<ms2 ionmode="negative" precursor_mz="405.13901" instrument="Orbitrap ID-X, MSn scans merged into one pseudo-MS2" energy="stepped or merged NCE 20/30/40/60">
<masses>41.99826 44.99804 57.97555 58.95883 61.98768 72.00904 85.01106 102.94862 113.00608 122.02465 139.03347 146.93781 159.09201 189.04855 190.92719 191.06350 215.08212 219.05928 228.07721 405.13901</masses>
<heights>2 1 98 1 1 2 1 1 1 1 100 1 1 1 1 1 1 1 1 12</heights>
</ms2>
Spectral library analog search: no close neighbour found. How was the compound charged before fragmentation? [M-H]-. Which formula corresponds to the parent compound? C22H22N4O2S. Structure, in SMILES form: Cc1cc(C)nc(SCc2ccc(C(=O)NCCc3c[nH]c4ccccc34)o2)n1. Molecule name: 5-{[(4,6-dimethylpyrimidin-2-yl)sulfanyl]methyl}-N-[2-(1H-indol-3-yl)ethyl]furan-2-carboxamide.
